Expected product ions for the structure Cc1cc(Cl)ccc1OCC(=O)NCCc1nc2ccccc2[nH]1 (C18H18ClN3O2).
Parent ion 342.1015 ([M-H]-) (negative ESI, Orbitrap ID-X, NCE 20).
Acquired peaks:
+ (≤ 5 %): 131.0610 [C8H7N2-]; 140.0264 [C7H7ClN-]; 200.0820 [C11H10N3O-]
++ (5–30 %): 143.0608 [C9H7N2-]; 160.0871 [C9H10N3-]
+++ (> 30 %): 141.0104 [C7H6ClO-]; 198.0317; 284.0949 [C16H15ClN3-]; 342.1003 [C18H17ClN3O2-]
